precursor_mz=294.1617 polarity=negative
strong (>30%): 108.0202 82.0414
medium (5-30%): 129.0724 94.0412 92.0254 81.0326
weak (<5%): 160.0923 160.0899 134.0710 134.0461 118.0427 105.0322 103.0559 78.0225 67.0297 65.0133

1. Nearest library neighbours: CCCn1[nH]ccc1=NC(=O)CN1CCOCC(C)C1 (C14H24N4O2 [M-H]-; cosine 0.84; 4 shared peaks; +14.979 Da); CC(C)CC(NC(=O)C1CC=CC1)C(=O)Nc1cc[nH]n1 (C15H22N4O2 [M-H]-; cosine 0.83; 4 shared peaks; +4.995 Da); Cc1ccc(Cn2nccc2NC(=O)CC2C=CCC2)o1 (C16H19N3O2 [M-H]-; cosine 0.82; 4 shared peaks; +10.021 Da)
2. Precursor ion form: [M-H]-
3. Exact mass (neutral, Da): 295.1685
4. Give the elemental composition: C18H21N3O
5. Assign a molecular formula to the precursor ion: C18H20N3O-
6. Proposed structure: O=C(CC1CC1c1ccccc1)Nc1ccnn1CC1CC1
7. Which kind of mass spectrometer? Bruker timsTOF Pro 2
8. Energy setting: 60 eV
9. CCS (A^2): 177.5
